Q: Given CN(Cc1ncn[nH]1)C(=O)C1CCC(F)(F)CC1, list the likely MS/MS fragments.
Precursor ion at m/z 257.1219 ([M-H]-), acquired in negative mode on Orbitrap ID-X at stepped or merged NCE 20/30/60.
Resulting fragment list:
mz        I [%]
68.025    5
111.067   38
134.061   3
136.076   13
156.082   43
176.089   9
257.121   100
